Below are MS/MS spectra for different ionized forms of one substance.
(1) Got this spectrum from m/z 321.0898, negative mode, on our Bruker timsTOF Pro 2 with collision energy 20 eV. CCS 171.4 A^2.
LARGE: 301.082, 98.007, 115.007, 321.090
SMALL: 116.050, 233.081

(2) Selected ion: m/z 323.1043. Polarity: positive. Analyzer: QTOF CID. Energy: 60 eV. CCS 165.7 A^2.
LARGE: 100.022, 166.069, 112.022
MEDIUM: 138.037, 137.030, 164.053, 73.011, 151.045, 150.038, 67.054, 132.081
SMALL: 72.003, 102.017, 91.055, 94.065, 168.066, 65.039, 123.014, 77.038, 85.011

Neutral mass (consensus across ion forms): 322.0971 from 321.0898 as [M-H]-, 322.0970 from 323.1043 as [M+H]+
What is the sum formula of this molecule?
C13H17F3N2O2S
Major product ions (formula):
from the [M+H]+ precursor, 166.069 C9H12NS+, 164.053 C9H10NS+, 151.045 C8H9NS+, 138.037 C7H8NS+, 100.022 C4H6NS+
Any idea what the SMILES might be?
C(=O)(COCC(F)(F)F)NC1(c2nc(C)cs2)CCCC1
